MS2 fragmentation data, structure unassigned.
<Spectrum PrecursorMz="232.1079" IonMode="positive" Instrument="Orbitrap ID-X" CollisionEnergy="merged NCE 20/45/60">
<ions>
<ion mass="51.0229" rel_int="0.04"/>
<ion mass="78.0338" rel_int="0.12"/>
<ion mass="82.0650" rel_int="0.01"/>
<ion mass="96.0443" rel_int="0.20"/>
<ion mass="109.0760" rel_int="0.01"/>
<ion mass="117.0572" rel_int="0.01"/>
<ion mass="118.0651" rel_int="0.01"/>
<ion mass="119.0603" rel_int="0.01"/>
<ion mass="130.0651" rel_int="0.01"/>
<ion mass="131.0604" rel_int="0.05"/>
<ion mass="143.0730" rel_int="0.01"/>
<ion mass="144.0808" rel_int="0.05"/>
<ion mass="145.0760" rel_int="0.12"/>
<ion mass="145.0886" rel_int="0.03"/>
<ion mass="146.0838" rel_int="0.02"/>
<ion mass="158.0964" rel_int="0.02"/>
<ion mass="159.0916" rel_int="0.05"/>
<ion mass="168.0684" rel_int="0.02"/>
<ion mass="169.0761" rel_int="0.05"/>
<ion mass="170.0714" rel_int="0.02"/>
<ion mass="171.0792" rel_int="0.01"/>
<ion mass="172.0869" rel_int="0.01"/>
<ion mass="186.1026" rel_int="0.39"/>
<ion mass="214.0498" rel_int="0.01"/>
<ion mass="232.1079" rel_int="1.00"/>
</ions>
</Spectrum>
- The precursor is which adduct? [M+H]+
- Give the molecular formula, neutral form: C12H13N3O2
- What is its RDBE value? 8
- Inferred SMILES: Cc1nn(-c2ccccn2)c(C)c1CC(=O)O
